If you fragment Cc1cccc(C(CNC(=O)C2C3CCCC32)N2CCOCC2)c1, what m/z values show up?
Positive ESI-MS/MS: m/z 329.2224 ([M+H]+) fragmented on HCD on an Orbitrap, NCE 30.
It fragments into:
# Product m/z,height,ion
81.0695,7,C6H9+
109.0644,100,C7H9O+
134.0961,23,C9H12N+
242.1540,31,C16H20NO+
